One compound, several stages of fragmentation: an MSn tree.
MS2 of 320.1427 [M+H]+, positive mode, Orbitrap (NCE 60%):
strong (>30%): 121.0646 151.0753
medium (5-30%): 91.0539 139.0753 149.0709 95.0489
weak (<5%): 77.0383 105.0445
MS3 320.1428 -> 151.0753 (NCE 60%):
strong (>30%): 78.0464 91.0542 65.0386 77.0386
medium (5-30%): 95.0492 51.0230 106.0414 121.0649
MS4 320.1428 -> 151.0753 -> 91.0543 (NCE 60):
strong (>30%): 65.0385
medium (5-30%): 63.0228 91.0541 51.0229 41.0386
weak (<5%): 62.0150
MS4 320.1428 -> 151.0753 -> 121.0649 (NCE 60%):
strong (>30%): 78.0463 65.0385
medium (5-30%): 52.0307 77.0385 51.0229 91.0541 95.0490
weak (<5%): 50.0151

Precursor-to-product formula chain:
C16H22N3O2S+ -(C7H11N3S)-> C9H11O2+ -(C2H4O2)-> C7H7+
C16H22N3O2S+ -(C7H11N3S)-> C9H11O2+ -(CH2O)-> C8H9O+
FORMULA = C16H21N3O2S
SMILES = COc1ccc(CNCCCSc2ncccn2)c(OC)c1
NAME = N-(2,4-dimethoxybenzyl)-N-[3-(2-pyrimidinylsulfanyl)propyl]amine
